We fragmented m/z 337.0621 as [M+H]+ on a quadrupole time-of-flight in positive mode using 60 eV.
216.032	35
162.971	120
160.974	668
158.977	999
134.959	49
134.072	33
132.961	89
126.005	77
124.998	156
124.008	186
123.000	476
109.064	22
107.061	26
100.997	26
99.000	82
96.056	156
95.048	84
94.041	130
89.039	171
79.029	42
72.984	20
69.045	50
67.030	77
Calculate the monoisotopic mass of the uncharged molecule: 336.0545
From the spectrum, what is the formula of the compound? C15H14Cl2N4O
Molecular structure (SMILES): N(Cc1ccc(Cl)c(Cl)c1)(C(=O)c1nccnc1N)C1CC1
